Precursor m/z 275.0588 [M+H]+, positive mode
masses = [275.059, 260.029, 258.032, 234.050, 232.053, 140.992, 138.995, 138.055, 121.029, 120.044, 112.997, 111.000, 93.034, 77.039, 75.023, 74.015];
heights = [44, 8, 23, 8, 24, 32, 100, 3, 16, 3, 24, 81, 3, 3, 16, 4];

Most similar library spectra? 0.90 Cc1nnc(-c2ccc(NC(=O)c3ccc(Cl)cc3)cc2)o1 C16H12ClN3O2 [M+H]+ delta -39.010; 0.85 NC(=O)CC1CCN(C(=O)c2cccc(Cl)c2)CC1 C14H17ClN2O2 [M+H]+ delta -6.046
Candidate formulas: C9H8F2N4O4 (+0.6 ppm), C14H11ClN2O2 (+2.3 ppm), C13H11N2O3P (+2.9 ppm), C7H16ClFN4S2 (+9.6 ppm); 45 CHNOPSFCl formulas within 10 ppm
Elemental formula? C14H11ClN2O2
Observed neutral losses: H3N (ammonia) to 258.032; CHNO (isocyanic acid) to 232.053
Groups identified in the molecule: amide, benzene ring, aryl chloride
Proposed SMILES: NC(=O)c1ccc(NC(=O)c2ccc(Cl)cc2)cc1
So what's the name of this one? 4-(4-chlorobenzamido)benzamide
Which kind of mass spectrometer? Bruker timsTOF Pro 2
CE: 20/40/60 eV combined
CCS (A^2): 169.8
